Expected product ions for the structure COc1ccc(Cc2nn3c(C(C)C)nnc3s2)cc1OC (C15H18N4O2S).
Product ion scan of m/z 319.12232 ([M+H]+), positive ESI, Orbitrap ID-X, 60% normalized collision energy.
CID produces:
- BIG PEAKS: 151.07521
- MID-SIZE PEAKS: 107.04885; 108.05669; 135.04393; 91.05389
- SMALL PEAKS: 136.05180; 162.05496; 80.06171; 90.04606; 134.05981; 106.04103
